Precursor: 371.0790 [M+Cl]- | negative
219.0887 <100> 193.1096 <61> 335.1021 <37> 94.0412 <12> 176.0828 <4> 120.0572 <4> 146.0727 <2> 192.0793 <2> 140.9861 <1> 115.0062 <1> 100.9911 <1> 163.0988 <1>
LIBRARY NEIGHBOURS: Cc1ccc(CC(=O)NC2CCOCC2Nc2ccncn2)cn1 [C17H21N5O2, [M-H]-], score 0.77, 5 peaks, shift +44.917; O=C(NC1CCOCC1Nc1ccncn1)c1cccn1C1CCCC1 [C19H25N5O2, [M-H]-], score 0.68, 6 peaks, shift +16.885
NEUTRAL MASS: 336.1102
CANDIDATE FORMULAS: C14H17ClN6O2 (-1.6 ppm), C7H13F5N8O2 (+4.3 ppm), C13H24Cl2F2O3 (+7.6 ppm), C17H21O5P (-9.1 ppm); 81 CHNOPSFCl formulas within 10 ppm
FORMULA: C14H17ClN6O2
SMILES: O=C(Cn1cc(Cl)cn1)NC1CCOCC1Nc1ccncn1
INSTRUMENT: Bruker timsTOF Pro 2
COLLISION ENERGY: 40 eV
CCS: 183.2
